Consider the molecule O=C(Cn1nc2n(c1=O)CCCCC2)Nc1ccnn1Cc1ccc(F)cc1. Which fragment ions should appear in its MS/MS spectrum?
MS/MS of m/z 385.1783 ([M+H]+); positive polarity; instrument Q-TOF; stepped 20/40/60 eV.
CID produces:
strong (>30%): 385.1786 [C19H22FN6O2+] 166.0982 109.0453 [C7H6F+]
medium (5-30%): 194.0934 [C9H12N3O2+] 96.0811 83.0293
weak (<5%): 204.0936 [C11H11FN3+] 192.0939 [C10H11FN3+]
CCS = 194.9
